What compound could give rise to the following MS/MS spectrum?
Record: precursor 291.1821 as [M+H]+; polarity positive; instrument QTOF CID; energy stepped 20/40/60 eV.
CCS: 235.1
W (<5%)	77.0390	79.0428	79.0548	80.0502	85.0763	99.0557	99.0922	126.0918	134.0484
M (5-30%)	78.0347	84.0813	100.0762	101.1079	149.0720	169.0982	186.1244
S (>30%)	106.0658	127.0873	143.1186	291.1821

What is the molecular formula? C15H22N4O2. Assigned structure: CC(=O)N1CCCN(C(=O)NC(C)c2cccnc2)CC1.
